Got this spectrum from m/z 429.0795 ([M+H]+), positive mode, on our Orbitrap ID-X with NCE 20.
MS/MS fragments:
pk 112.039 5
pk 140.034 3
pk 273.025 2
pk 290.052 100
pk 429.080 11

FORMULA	C20H17ClN4O3S
FRAGMENTS	290.052 C14H13ClN3S+, 140.034 C6H6NO3+, 112.039 C5H6NO2+
SMILES	Cc1c(Cl)ccc2sc(N(Cc3ccccn3)C(=O)CN3C(=O)CCC3=O)nc12
